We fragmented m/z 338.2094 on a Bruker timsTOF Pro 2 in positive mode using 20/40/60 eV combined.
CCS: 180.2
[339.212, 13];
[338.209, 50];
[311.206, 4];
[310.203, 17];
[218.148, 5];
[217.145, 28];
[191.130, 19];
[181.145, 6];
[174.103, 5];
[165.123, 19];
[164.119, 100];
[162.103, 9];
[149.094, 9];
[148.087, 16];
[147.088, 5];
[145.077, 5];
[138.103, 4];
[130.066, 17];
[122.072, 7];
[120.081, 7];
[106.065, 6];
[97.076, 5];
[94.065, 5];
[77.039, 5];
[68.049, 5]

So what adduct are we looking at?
[M+H]+
Monoisotopic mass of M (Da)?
337.2015
Which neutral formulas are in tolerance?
C15H32FN3S2 (-0.1 ppm), C16H32ClNO4 (+0.4 ppm), C18H23N7 (+1.9 ppm), C12H25F2N7O2 (-4.9 ppm), C17H27N3O4 (+5.8 ppm); 26 CHNOPSFCl formulas within 10 ppm
Neutral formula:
C18H23N7
For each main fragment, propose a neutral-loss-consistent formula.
217.145 C12H17N4+, 191.130 C10H15N4+, 181.145 C9H17N4+, 164.119 C9H14N3+, 162.103 C9H12N3+, 149.094 C8H11N3+, 148.087 C8H10N3+, 122.072 C6H8N3+
Annotated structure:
CC(C)c1nc2n(n1)CC(NCc1cn(-c3ccccc3)nn1)CC2
